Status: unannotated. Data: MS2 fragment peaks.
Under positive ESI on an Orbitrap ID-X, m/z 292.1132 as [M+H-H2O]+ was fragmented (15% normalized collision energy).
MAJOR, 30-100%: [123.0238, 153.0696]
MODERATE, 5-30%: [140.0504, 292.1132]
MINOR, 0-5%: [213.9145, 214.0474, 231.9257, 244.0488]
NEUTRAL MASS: 309.1165
PRECURSOR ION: C19H15FNO+
FORMULA: C19H16FNO2
SMILES: c12ccccc1cccc2C(O)CNC(=O)c1cccc(F)c1
